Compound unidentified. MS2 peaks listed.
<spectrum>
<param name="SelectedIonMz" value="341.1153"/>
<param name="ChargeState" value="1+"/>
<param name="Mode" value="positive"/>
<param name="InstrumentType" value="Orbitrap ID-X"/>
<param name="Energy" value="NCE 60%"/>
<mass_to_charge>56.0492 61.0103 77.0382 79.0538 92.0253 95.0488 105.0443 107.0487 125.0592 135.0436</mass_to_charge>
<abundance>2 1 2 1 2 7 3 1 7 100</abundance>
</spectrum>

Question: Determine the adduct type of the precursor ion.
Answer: [M+H]+
Question: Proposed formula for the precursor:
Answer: C15H21N2O5S+
Question: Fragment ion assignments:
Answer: 135.0436 C8H7O2+, 95.0488 C6H7O+
Question: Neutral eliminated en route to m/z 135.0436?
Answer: C7H14N2O3S
Question: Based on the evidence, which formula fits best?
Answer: C15H20N2O5S
Question: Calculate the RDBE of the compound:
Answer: 7
Question: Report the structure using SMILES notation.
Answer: COc1ccc(C(=O)NCC(=O)NC(CCSC)C(=O)O)cc1
